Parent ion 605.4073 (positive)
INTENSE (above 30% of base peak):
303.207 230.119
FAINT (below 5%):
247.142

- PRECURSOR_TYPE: [2M+H]+
- Neutral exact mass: 302.1994
- Formula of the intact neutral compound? C18H26N2O2
- Suggested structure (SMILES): CCC(C)NC(=O)c1cccc(CNC(=O)C2CCCC2)c1
- Which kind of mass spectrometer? Bruker timsTOF Pro 2
- Which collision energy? 40 eV
- CCS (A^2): 251.0
